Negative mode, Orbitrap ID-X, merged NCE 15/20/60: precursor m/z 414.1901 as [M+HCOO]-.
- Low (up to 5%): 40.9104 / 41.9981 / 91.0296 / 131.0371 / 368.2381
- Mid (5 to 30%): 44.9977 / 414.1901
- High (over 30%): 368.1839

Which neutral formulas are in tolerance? C18H23N7O2 (+1.6 ppm), C23H28FNS (-2.0 ppm), C10H27N9O4S (+3.3 ppm), C12H25F2N7O4 (-4.6 ppm); 24 CHNOPSFCl formulas within 5 ppm. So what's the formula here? C18H23N7O2. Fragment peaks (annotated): 368.1839 C18H22N7O2-; 41.9981 CNO-. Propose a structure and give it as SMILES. N1(c2ccc3nnnn3n2)CC2CCCC2(CNC(=O)C2=CCOCC2)C1.
